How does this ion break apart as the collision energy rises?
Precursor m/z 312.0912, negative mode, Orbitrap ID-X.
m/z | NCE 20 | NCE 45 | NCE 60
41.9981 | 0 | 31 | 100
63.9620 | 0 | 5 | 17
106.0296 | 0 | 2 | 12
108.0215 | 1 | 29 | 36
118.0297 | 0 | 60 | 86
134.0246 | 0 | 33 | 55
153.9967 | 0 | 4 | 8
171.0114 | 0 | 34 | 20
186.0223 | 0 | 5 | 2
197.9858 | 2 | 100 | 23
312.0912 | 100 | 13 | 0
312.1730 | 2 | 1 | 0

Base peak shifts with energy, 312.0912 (C14H18NO5S-) first, then 41.9981 (CNO-) at the top of the ramp.
1. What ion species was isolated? [M-H]-
2. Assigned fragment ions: 197.9858 C7H4NO4S-, 171.0114 C7H7O3S-, 108.0215 C6H4O2-, 106.0296 C6H4NO-, 63.9620 O2S-, 41.9981 CNO-
3. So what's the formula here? C14H19NO5S
4. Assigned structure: COc1ccc(S(=O)(=O)NC(=O)C(C)OCC2CC2)cc1
